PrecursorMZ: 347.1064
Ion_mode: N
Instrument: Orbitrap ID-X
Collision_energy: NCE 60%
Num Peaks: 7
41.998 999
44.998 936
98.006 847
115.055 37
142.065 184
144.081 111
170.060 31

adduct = [M+HCOO]-
formula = C16H18N2O2S
precursor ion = C17H19N2O4S-
fragments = 142.065 C10H8N-; 98.006 C4H4NS-; 41.998 CNO-
diagnostic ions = 41.998 = cyanate
smiles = COC1(CNC(=O)Nc2cccs2)Cc2ccccc2C1
